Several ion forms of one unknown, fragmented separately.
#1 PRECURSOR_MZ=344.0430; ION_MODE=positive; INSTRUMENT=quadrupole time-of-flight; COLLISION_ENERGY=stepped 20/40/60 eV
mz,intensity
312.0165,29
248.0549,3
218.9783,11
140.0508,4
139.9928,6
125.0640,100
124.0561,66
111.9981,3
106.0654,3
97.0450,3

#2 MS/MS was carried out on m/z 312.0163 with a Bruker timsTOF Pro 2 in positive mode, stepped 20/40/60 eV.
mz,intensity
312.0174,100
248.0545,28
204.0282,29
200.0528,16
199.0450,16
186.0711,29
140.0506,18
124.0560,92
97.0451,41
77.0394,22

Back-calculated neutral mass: 343.0357 from 344.0430 as [M+H]+, 343.0352 from 312.0163 as [M+H-CH3OH]+.
Formula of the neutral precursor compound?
C14H14FNO4S2
Major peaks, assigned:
from the [M+H]+ precursor, 312.0165 C13H11FNO3S2+; 218.9783 C7H7O4S2+; 139.9928 C6H4O2S+; 124.0561 C7H7FN+; 97.0450 C6H6F+
Suggested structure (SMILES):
COC(=O)c1scc(C)c1S(=O)(=O)Nc1ccc(C)cc1F
